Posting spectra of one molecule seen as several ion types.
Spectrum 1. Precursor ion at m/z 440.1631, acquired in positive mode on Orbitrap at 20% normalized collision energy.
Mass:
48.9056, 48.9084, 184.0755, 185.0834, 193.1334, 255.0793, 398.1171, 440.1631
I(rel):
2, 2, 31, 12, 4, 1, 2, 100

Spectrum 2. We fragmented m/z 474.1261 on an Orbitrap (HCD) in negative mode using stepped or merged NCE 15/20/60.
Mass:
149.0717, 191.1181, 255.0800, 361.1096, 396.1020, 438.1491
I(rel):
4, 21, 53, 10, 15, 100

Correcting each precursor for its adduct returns 439.1558 from 440.1631 as [M+H]+; 439.1567 from 474.1261 as [M+Cl]-.
Neutral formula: C23H25N3O4S. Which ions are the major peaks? from the [M+Cl]- precursor, 438.1491 C23H24N3O4S-, 396.1020 C20H18N3O4S-, 191.1181 C11H15N2O-, 149.0717 C8H9N2O-. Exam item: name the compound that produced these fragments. 1-OXO-N-(4-PHENOXYPHENYL)-2-(PROPAN-2-YL)-1H,2H,3H,4H,5H-PYRROLO[1,2-A][1,4]DIAZEPINE-8-SULFONAMIDE. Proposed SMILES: CC(C)N1CCCn2cc(S(=O)(=O)Nc3ccc(Oc4ccccc4)cc3)cc2C1=O.
